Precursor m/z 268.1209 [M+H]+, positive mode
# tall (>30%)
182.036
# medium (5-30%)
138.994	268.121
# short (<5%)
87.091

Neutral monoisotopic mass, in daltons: 267.1138
What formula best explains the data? C13H18ClN3O
Annotate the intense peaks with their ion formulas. 182.036 C9H9ClNO+, 138.994 C7H4ClO+, 87.091 C4H11N2+
Write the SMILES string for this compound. O=C(NCCN1CCNCC1)c1ccccc1Cl
MS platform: Orbitrap ID-X
Which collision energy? NCE 30
